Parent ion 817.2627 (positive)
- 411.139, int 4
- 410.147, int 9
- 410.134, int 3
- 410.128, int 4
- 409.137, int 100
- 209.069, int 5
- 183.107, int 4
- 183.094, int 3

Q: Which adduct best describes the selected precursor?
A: [2M+H]+
Q: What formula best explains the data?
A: C18H24N4O3S2
Q: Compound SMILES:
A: CCC1CCc2nc(NC(=O)NCc3ccc(S(N)(=O)=O)cc3C)sc2C1
Q: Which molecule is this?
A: 3-(6-ethyl-4,5,6,7-tetrahydro-1,3-benzothiazol-2-yl)-1-[(2-methyl-4-sulfamoylphenyl)methyl]urea
Q: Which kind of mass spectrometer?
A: Bruker timsTOF Pro 2
Q: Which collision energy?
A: 40 eV
Q: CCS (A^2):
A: 278.4
